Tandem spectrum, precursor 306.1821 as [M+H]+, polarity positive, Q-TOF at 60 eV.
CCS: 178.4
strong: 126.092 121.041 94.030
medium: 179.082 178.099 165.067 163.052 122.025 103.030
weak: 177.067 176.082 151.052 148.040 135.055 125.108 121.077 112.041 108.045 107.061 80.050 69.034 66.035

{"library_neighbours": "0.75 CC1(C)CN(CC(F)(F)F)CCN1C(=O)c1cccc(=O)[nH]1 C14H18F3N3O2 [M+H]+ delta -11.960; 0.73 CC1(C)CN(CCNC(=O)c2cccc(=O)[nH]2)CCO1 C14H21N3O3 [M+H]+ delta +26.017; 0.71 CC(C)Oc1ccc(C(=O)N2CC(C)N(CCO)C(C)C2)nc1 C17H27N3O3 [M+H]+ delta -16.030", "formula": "C16H23N3O3", "fragments": "126.092 C7H12NO+, 121.041 C6H5N2O+, 94.030 C5H4NO+", "smiles": "CC(C)Oc1cccc(C(=O)N2CCN(C)C(=O)C2(C)C)n1", "name": "1,3,3-trimethyl-4-[6-(propan-2-yloxy)pyridine-2-carbonyl]piperazin-2-one"}
